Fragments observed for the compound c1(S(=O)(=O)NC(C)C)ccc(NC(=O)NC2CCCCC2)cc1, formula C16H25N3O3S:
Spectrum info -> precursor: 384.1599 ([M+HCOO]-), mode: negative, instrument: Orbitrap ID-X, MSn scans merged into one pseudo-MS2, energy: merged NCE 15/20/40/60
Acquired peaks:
338.154   1.00; 213.070   0.55; 91.043   0.18
136.007   0.17; 92.050   0.16; 121.020   0.14
107.038   0.14; 155.004   0.13; 105.997   0.08
64.970   0.06; 63.962   0.06; 44.998   0.04
